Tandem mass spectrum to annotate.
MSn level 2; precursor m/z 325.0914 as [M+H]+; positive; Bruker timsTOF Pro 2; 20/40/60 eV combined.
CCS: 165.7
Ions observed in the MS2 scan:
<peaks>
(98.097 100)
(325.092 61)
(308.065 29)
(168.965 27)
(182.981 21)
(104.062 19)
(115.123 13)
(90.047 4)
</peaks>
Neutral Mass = 324.0837
Precursor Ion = C15H22BrN2O+
Fragments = 308.065 C15H19BrNO+, 182.981 C8H8Br+, 168.965 C7H6Br+, 104.062 C8H8+, 98.097 C6H12N+
Neutral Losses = H3N (ammonia) to 308.065
Formula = C15H21BrN2O
Rdbe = 6
Groups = amide, primary amine, benzene ring, piperidine, aryl bromide
Smiles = CC1CC(N)CCN1C(=O)CCc1ccc(Br)cc1
